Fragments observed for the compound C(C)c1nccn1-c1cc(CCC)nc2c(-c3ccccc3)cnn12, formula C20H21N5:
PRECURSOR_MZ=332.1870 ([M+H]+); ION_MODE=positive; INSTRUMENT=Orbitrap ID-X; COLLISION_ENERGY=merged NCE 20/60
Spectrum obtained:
strong (>30%): 332.1868 [C20H22N5+]
medium (5-30%): 97.0756 [C5H9N2+] 116.0491 143.0600 [C9H7N2+] 207.0790 [C13H9N3+]
weak (<5%): 67.0538 167.0601 221.0948 [C14H11N3+] 248.1059 276.1372 277.1452 303.1482 [C18H17N5+]
